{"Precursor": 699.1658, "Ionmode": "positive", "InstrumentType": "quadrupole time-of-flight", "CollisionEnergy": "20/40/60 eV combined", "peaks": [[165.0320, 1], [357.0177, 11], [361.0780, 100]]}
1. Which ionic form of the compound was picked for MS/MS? [2M+Na]+
2. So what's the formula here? C16H13F3N2O3
3. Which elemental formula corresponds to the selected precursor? C32H26F6N4NaO6+
4. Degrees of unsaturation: 10
